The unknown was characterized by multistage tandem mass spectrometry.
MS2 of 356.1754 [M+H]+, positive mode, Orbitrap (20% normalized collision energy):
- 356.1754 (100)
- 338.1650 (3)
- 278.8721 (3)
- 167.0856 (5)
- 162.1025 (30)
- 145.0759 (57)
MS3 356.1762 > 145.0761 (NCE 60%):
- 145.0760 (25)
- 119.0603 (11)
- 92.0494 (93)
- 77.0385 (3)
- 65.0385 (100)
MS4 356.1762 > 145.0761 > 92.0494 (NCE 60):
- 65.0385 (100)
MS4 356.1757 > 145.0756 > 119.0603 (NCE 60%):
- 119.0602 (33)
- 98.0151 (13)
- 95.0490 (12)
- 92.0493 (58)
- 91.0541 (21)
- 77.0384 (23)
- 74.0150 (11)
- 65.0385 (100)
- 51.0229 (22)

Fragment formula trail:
C23H22N3O+ -(C14H13NO)-> C9H9N2+ -(C3H3N)-> C6H6N+
C23H22N3O+ -(C14H13NO)-> C9H9N2+ -(C2H2)-> C7H7N2+
formula	C23H21N3O
smiles	O=C(NCCc1nc2ccccc2[nH]1)C(c1ccccc1)c1ccccc1
